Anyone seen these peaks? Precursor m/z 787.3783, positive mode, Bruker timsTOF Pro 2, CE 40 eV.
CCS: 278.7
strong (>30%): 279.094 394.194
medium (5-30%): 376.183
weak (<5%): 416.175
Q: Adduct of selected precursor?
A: [2M+H]+
Q: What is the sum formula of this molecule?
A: C23H24FN3O2
